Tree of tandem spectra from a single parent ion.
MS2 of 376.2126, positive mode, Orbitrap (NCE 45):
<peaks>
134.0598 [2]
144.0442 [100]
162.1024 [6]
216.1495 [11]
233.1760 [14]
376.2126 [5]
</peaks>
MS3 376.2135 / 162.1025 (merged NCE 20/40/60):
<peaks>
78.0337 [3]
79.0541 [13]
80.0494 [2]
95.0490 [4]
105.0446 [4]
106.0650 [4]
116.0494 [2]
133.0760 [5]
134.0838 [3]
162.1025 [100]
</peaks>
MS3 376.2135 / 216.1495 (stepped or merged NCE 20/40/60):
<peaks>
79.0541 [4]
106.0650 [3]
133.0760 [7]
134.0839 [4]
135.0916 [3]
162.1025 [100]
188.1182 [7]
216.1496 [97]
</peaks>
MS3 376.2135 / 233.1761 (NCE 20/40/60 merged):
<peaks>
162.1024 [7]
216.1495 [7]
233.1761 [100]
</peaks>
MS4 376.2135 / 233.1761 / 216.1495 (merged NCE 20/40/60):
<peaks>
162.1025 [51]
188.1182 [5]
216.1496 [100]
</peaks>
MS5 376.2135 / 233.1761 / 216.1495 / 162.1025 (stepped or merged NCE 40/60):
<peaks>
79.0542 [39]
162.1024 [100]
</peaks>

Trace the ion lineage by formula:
C22H26N5O+, minus C13H14N2O gives C9H12N3+
C22H26N5O+, minus C9H8N2O gives C13H18N3+
C22H26N5O+, minus C9H5NO gives C13H21N4+, minus H3N gives C13H18N3+, minus C4H6 gives C9H12N3+
1. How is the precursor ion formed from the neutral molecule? [M+H]+
2. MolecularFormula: C22H25N5O
3. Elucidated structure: O=C(NC1CCN(c2cc3c(nn2)CCCC3)CC1)c1cccc2[nH]ccc12
